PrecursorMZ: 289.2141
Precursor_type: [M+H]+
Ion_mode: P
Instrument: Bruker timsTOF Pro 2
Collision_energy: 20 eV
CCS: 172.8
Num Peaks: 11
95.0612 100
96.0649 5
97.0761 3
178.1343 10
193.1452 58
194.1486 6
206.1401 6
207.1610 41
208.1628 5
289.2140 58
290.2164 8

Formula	C15H24N6
Smiles	CC(C)c1nc(C2CCCCN2Cc2cncn2C)n[nH]1
